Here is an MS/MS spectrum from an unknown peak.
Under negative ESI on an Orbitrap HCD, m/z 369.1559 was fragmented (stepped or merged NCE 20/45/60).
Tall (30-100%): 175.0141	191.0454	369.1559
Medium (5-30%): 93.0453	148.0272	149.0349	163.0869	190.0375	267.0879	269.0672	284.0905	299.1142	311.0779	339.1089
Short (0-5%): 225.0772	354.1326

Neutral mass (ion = [M-H]-): 369.1559 + 1.0073 = 370.1632 Da.
Note: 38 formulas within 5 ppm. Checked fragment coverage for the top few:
C13H23N8O3P +0.3 ppm, 79%
C12H19FN10O3 +1.7 ppm, 85%
C17H24F2N4OS -1.9 ppm, 70%
C19H22N4O4 -2.5 ppm, 100%
We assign C19H22N4O4, which fits the MS/MS peaks best (-2.5 ppm; RDBE = 11).
Annotated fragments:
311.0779 C15H11N4O4-, loss of C4H10
267.0879 C14H11N4O2-, loss of C5H10O2
191.0454 C9H7N2O3-, loss of C10H14N2O
149.0349 C7H5N2O2-, loss of C12H16N2O2
93.0453 C5H5N2-, loss of C14H16N2O4
We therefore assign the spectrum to COc1ccc(NC(C)=O)cc1NC(=O)c1ccnc(NC(=O)C(C)C)c1, a compound of formula C19H22N4O4.
